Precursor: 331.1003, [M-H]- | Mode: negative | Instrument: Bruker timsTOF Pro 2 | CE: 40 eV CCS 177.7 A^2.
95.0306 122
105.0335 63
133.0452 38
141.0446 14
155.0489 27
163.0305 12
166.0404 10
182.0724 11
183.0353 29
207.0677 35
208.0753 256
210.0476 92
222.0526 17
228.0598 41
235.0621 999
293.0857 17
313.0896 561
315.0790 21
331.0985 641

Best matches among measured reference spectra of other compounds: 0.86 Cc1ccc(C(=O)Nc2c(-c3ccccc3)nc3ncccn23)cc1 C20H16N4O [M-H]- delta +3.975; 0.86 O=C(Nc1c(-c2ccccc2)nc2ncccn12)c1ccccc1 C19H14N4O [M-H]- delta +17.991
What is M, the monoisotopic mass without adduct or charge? 332.1073
What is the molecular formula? C19H13FN4O
Give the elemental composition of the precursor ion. C19H12FN4O-
Assign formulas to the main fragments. 313.0896 C19H10FN4-, 235.0621 C13H7N4O-, 207.0677 C12H7N4-, 105.0335 C7H5O-, 95.0306 C6H4F-
SMILES: c1ccccc1-c1nc2ncccn2c1NC(=O)c1ccc(F)cc1
